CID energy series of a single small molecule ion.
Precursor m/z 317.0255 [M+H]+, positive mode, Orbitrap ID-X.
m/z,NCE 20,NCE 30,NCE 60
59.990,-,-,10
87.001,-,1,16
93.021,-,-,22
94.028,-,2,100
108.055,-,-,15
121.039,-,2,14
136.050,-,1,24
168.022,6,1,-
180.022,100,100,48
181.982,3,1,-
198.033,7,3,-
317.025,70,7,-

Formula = C14H9ClN4OS
Smiles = Clc1ccccc1C1=Nn2c(nnc2-c2ccco2)SC1
Name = 6-(2-chlorophenyl)-3-(furan-2-yl)-7H-[1,2,4]triazolo[3,4-b][1,3,4]thiadiazine
